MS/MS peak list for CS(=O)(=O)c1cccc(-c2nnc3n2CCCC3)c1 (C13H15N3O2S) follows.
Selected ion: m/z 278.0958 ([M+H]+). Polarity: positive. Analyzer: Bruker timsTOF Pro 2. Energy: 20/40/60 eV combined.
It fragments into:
+++, 30-100%: m/z 278.096 [C13H16N3O2S+], 199.111 [C12H13N3+]
++, 5-30%: m/z 198.103 [C12H12N3+], 182.028, 103.042, 171.080, 104.049, 158.071 [C9H8N3+]
+, 0-5%: m/z 157.065, 131.061, 159.079, 118.053, 184.087 [C11H10N3+], 91.042, 237.057 [C10H11N3O2S+]
Ion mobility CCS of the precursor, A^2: 167.4
